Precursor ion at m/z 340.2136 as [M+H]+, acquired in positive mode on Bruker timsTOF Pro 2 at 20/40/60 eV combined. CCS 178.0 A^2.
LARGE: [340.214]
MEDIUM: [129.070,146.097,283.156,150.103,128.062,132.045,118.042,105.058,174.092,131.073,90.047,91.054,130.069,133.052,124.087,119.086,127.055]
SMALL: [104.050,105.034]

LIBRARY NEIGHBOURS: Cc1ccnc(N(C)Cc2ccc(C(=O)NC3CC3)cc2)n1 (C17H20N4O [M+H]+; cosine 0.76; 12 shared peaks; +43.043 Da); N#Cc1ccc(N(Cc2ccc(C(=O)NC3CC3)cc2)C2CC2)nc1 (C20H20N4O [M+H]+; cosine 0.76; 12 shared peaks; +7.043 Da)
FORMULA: C19H25N5O
DIAGNOSTIC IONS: 91.054 = benzyl/tropylium
SMILES: CCc1nc2n(n1)CC(NCc1ccc(C(=O)NC3CC3)cc1)CC2
